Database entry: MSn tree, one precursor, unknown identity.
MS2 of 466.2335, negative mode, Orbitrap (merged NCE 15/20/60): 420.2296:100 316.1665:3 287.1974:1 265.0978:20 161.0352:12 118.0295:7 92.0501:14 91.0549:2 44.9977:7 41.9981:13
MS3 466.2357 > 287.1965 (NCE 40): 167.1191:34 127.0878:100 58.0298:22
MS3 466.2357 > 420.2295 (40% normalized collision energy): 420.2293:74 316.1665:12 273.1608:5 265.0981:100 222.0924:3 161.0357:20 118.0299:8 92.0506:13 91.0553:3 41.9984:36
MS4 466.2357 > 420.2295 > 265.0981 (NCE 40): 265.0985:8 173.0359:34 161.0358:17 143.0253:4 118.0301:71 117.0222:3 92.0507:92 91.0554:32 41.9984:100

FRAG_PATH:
C26H32N3O5- -(CH2O2)-> C25H30N3O3- -(C9H17NO)-> C16H13N2O2-
adduct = [M+HCOO]-
formula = C25H31N3O3
smiles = O=C(NCCc1ccccc1)c1ccc(NC(=O)N2CCC(C3CCOCC3)C2)cc1
